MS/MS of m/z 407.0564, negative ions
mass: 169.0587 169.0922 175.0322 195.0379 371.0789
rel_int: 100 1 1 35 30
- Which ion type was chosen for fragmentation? [M+Cl]-
- What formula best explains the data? C15H15F3N4O2S
- MS2 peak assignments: 371.0789 C15H14F3N4O2S-
- Structure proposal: CC(NC(=O)Nc1csnc1-c1ccccc1)C(=O)NCC(F)(F)F
- Instrument: Orbitrap ID-X
- Collision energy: NCE 20
